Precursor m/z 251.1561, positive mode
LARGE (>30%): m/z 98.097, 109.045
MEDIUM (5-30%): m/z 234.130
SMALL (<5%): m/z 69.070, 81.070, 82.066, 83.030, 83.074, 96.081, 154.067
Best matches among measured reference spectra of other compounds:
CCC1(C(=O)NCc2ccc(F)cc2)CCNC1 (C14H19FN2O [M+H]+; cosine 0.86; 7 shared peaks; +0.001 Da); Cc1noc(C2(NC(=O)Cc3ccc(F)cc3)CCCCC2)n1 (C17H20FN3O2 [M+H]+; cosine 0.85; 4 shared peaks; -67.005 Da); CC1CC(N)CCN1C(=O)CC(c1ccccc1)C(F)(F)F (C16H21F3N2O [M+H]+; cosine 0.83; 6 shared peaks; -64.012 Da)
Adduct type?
[M+H]+
Possible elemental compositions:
C11H20F2N2O2 (-1.8 ppm), C14H19FN2O (+2.7 ppm), C13H24ClFO (-4.6 ppm), C17H18N2 (+7.3 ppm); 9 CHNOPSFCl formulas within 10 ppm
Predicted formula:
C14H19FN2O
What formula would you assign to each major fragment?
234.130 C14H17FNO+; 109.045 C7H6F+; 98.097 C6H12N+; 69.070 C5H9+
Any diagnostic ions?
109.045 = fluorobenzyl
Predicted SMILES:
C(=O)(Cc1ccccc1F)NC1CNCCC1C
Which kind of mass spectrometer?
Bruker timsTOF Pro 2
CE:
40 eV
CCS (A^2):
156.7
